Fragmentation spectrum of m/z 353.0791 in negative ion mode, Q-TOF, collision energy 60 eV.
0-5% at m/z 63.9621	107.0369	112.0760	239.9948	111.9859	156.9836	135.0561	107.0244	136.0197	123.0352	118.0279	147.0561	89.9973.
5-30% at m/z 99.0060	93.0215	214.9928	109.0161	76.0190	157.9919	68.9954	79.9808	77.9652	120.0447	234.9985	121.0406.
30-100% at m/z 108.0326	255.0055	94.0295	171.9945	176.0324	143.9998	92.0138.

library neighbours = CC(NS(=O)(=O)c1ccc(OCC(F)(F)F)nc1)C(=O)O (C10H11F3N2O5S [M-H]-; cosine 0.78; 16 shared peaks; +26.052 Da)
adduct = [M-H]-
formula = C13H17F3N2O4S
name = N-[(1S,2S)-2-hydroxycyclohexyl]-6-(2,2,2-trifluoroethoxy)pyridine-3-sulfonamide
smiles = O=S(=O)(NC1CCCCC1O)c1ccc(OCC(F)(F)F)nc1
